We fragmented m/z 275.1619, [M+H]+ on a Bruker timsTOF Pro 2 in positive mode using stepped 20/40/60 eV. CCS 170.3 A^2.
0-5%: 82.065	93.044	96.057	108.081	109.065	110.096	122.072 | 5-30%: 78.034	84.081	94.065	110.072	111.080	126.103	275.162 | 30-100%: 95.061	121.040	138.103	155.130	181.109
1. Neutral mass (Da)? 274.1542
2. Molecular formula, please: C13H18N6O
3. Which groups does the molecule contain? urea; pyridine
4. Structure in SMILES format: CC(C)c1nnc(CNC(=O)Nc2ccncc2)n1C
